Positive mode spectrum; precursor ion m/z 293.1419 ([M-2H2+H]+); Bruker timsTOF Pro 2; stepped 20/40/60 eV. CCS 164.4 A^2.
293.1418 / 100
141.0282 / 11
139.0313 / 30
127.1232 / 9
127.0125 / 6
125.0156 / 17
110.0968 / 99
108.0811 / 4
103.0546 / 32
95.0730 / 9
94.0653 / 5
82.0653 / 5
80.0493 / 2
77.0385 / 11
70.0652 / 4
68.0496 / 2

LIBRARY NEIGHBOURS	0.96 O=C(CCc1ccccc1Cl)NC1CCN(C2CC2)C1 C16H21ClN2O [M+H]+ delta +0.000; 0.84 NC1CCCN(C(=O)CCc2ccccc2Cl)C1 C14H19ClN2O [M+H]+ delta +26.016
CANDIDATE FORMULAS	C16H25ClN2O (+1.3 ppm), C14H24N4OS (-3.9 ppm), C14H30ClO2P (-4.3 ppm), C14H29FOS2 (+5.2 ppm), C11H25FN4O2S (-7.8 ppm); 20 CHNOPSFCl formulas within 10 ppm
FORMULA	C14H24N4OS
SMILES	C1CC(Nc2nc(CC)ns2)CCN1C1CCOCC1
